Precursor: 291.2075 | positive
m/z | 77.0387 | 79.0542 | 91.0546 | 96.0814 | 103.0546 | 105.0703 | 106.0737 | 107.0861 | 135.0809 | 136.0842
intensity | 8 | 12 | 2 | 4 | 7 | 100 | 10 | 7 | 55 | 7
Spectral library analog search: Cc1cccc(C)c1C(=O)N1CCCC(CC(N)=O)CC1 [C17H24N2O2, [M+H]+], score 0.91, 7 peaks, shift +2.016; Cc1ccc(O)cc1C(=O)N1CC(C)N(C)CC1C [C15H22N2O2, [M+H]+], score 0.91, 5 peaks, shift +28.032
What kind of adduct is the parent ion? [M+H]+
Which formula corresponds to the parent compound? C17H26N2O2
Assign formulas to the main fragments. 135.0809 C9H11O+, 105.0703 C8H9+, 79.0542 C6H7+
Candidate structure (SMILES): COc1cccc(CN2CCC(CNC(C)=O)CC2)c1C
Instrument: Bruker timsTOF Pro 2
CE: 40 eV
CCS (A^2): 169.8
